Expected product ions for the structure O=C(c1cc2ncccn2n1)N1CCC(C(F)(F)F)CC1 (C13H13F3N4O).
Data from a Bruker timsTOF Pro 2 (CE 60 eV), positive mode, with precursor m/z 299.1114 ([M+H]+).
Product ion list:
91.0296   437
97.0453   33 = C6H6F+
118.0409   399
146.0358   1000 = C7H4N3O+
CCS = 160.3
